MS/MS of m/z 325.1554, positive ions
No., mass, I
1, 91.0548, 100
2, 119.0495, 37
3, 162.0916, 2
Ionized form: [M+H]+. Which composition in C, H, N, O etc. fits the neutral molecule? C19H20N2O3. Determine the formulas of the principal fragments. 119.0495 C8H7O+, 91.0548 C7H7+. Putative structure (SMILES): C(=O)(NCCNC(=O)C1COc2ccccc21)c1cccc(C)c1. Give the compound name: N-{2-[(2,3-dihydro-1-benzofuran-3-yl)formamido]ethyl}-3-methylbenzamide. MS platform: Bruker timsTOF Pro 2. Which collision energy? 60 eV. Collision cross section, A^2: 183.2.
